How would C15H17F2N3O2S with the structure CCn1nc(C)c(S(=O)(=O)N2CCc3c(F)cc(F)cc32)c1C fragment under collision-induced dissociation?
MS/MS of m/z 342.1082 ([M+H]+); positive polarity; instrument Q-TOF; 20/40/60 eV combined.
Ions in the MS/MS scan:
80.050=2% C5H6N+ | 95.061=6% | 96.069=6% C5H8N2+ | 97.076=3% C5H9N2+ | 108.081=5% | 109.077=62% | 123.093=2% | 124.100=100% C7H12N2+ | 154.047=11% C8H6F2N+ | 155.055=13% | 187.054=15% | 189.070=6% | 342.109=94% C15H18F2N3O2S+
